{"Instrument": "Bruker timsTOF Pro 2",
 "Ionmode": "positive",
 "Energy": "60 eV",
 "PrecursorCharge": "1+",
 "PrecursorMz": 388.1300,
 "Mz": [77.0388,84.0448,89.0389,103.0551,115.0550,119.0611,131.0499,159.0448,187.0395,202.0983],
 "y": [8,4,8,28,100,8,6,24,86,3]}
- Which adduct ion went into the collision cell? [M+H]+
- Elemental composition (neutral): C22H17N3O4
- SMILES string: Cc1cc(=O)[nH]c(-c2cccc(NC(=O)c3c(C)c4ccccc4oc3=O)c2)n1
